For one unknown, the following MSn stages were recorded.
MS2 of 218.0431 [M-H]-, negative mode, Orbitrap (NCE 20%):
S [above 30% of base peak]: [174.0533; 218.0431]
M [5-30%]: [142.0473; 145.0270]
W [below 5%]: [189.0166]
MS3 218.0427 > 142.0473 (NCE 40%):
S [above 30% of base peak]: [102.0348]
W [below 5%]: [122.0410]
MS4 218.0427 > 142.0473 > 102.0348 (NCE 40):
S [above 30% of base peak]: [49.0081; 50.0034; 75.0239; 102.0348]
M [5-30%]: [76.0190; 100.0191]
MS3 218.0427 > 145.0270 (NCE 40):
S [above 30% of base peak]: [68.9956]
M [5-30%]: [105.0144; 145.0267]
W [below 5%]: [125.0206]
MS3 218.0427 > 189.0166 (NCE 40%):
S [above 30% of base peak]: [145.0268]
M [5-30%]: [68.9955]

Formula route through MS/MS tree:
C9H7F3NO2- -(C2HFO2)-> C7H6F2N- -(F2H2)-> C7H4N-
C9H7F3NO2- -(C2H3NO2)-> C7H4F3-
C9H7F3NO2- -(CH3N)-> C8H4F3O2-
- Write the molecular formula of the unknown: C9H8F3NO2
- SMILES: O=C(O)CNc1cccc(C(F)(F)F)c1
